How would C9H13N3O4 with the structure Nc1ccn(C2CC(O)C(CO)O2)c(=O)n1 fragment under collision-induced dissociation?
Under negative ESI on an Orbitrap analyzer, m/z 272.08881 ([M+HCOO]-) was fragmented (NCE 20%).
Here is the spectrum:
41.99806 13 CNO-
44.99771 100
93.04535 20 C5H5N2-
226.08275 48 C9H12N3O4-
